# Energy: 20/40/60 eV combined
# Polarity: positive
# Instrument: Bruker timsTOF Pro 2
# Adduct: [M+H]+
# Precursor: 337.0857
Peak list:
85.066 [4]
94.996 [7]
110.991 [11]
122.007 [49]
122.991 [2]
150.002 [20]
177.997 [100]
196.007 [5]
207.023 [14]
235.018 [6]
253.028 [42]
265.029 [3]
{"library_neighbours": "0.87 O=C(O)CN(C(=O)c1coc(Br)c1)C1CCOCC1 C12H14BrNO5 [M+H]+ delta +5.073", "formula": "C15H16N2O5S", "smiles": "c1(-c2cccs2)ocnc1C(=O)N(CC(=O)O)C1CCOCC1"}
